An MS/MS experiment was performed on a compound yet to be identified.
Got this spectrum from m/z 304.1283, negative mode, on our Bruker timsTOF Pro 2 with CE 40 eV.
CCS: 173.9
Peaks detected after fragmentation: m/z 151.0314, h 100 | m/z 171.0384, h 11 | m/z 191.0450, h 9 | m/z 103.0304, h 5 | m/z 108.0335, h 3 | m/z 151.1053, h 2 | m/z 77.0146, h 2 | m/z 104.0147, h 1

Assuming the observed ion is [M-H]-, M is 304.1283 + 1.0073 = 305.1356 Da.
Accurate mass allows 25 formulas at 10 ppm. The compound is C13H18F3N3O2 (+1.5 ppm, 5 rings plus double bonds).
What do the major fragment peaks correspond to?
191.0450 C7H6F3N2O-, loss of C6H11NO
151.0314 C7H4FN2O-, loss of C6H13F2NO
103.0304 C6H3N2-, loss of C7H14F3NO2
Hence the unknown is CCC(CC)NC(=O)Nc1ccnc(OCC(F)(F)F)c1, corresponding to C13H18F3N3O2.
